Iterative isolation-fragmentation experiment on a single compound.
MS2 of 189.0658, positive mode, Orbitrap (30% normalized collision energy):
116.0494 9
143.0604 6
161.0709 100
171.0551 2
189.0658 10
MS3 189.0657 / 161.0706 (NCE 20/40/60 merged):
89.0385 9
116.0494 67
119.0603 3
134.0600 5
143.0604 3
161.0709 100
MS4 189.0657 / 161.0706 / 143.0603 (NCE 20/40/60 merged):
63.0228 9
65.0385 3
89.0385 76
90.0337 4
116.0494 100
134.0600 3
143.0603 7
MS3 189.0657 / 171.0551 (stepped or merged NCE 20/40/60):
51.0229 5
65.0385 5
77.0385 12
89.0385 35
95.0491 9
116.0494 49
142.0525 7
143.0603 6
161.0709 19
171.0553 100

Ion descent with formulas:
C10H9N2O2+, minus CO gives C9H9N2O+, minus H2O gives C9H7N2+
C10H9N2O2+, minus H2O gives C10H7N2O+
Question: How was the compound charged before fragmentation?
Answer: [M+H]+
Question: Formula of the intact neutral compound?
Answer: C10H8N2O2
Question: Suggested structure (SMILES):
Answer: Nc1cc(C(=O)O)nc2ccccc12
